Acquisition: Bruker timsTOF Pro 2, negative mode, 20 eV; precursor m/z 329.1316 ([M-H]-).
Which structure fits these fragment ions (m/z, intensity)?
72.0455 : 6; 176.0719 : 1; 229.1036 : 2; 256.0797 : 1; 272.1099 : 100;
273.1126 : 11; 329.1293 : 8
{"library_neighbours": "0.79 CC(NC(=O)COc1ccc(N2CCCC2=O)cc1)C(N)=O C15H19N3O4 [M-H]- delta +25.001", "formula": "C18H19FN2O3", "fragments": "272.1099 C16H15FNO2-, 72.0455 C3H6NO-", "name": "N'-{[4-(4-fluorophenoxy)-3-methylphenyl]methyl}-N-methylpropanediamide", "smiles": "CNC(=O)CC(=O)NCc1ccc(Oc2ccc(F)cc2)c(C)c1"}
